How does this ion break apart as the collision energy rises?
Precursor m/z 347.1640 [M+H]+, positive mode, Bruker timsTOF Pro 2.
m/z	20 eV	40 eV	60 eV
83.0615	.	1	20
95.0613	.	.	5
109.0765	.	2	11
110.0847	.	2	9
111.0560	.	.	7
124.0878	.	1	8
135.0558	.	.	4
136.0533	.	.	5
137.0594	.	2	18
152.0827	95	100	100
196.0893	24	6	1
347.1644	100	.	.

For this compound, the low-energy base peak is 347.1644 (C18H24ClN4O+) and the high-energy base peak is 152.0827 (C7H10N3O+).
1. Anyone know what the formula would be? C18H23ClN4O
2. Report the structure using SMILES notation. Cc1nn(C)c(C)c1NC(=O)N1CCC(c2cccc(Cl)c2)CC1
